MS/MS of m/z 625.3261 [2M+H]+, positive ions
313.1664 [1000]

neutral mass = 312.1586
formula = C17H20N4O2
instrument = Bruker timsTOF Pro 2
collision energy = 20 eV
ccs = 244.7
